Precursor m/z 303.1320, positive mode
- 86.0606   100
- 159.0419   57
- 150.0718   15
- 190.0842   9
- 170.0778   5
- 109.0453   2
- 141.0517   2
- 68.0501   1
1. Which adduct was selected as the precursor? [M+H]+
2. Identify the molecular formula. C14H17F3N2O2
3. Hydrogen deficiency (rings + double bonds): 6
4. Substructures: amide, secondary amine, benzene ring, morpholine, trifluoromethyl
5. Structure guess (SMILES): CN(Cc1ccccc1C(F)(F)F)C(=O)C1COCCN1
6. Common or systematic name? N-methyl-N-{[2-(trifluoromethyl)phenyl]methyl}morpholine-3-carboxamide
7. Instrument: Bruker timsTOF Pro 2
8. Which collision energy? 40 eV
9. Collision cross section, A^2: 163.0
